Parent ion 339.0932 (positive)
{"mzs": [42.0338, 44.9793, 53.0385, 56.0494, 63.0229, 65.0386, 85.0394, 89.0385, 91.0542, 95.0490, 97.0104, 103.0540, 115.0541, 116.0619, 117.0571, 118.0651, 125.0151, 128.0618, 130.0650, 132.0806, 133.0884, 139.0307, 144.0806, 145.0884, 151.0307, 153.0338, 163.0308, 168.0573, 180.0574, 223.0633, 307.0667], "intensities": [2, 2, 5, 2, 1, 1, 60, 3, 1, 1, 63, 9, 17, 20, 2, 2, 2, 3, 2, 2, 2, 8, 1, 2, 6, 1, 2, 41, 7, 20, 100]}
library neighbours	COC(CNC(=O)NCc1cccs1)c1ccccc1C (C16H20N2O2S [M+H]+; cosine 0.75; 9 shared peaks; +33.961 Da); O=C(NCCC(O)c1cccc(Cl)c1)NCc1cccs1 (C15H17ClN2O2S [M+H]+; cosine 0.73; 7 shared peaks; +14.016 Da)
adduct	[M+H]+
formula	C16H19ClN2O2S
smiles	c1cc(Cl)cc(C(C)(CNC(=O)NCc2cccs2)OC)c1
instrument	Orbitrap ID-X, MSn scans merged into one pseudo-MS2
collision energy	merged NCE 15/20/40/60
